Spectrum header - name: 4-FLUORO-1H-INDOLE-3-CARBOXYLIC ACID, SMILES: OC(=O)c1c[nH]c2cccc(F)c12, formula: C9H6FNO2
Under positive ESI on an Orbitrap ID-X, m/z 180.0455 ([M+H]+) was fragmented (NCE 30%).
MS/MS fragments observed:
DOMINANT (>30%) at m/z 136.0557 [C8H7FN+],162.0350 [C9H5FNO+].
INTERMEDIATE (5-30%) at m/z 109.0447 [C7H6F+],134.0401 [C8H5FN+],152.0507 [C8H7FNO+],160.0394 [C9H6NO2+],180.0458 [C9H7FNO2+].
